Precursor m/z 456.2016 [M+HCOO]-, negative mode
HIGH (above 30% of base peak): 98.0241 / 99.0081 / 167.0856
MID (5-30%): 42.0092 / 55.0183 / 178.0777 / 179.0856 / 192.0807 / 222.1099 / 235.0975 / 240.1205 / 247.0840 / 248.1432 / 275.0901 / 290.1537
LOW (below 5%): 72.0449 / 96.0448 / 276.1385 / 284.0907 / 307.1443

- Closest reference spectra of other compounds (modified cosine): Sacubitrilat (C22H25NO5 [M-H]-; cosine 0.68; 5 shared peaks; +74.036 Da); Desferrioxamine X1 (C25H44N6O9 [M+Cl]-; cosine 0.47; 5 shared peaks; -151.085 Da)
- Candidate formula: C24H29NO5
- Which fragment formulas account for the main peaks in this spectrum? 290.1537 C20H20NO-; 248.1432 C18H18N-; 192.0807 C14H10N-; 179.0856 C14H11-; 178.0777 C14H10-; 167.0856 C13H11-; 99.0081 C4H3O3-; 98.0241 C4H4NO2-
- Predicted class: Benzene and substituted derivatives / Biphenyls and derivatives
- Molecular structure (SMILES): CCOC(=O)C(C)CC(Cc1ccc(-c2ccccc2)cc1)NC(=O)CCC(=O)O
- Record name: Sacubitril
- Instrument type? Orbitrap ID-X
- Energy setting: NCE 45
